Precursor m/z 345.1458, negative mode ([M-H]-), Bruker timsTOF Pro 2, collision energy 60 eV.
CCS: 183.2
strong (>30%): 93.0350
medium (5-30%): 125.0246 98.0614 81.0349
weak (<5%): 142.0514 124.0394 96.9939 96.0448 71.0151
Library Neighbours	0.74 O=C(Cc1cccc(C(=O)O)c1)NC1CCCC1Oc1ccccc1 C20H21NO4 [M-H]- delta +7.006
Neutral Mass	346.1529
Candidate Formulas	C18H22N2O5 (+0.6 ppm), C10H26N4O7S (+2.5 ppm), C13H23ClN6O3 (+3.1 ppm), C14H18N8O3 (+8.3 ppm); 68 CHNOPSFCl formulas within 10 ppm
Formula	C18H22N2O5
Smiles	C(COc1ccccc1)N1CC(NC(=O)C2CCC2C(=O)O)CC1=O
